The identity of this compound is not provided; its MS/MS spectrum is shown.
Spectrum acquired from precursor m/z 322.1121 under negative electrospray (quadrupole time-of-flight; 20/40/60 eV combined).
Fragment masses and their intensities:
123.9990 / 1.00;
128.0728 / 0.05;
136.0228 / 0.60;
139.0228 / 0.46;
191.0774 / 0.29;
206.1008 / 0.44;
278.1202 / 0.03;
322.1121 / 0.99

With [M-H]- as the ion type, we get M = 322.1121 + 1.0073 = 323.1194.
Accurate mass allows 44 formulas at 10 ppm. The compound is C16H21NO4S (+0.8 ppm, 7 rings plus double bonds).
Top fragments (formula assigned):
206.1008 C12H16NS-, loss of C4H4O4
191.0774 C11H13NS-, loss of C5H7O4
139.0228 C7H7OS-, loss of C9H13NO3
128.0728 C6H10NO2-, loss of C10H10O2S
123.9990 C6H4OS-, loss of C10H16NO3
Here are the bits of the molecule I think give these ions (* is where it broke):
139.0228 *Oc1ccc(SC)cc1
128.0728 *N1CCCC(C(=O)O)C1
123.9990 *Oc1ccc(S*)cc1
Conclusion: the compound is CSc1ccc(OC(C)C(=O)N2CCCC(C(=O)O)C2)cc1, formula C16H21NO4S.
Exact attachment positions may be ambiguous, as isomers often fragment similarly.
